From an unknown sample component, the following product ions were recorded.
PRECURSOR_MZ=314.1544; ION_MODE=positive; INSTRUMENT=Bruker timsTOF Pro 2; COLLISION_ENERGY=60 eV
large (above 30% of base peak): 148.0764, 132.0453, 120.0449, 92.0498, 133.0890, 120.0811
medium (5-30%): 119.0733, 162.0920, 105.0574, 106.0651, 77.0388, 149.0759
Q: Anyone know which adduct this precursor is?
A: [M+H]+
Q: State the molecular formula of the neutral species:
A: C14H23N3O3S
Q: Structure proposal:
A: CCCN(CC)c1ccc(C(=O)NCCS(N)(=O)=O)cc1
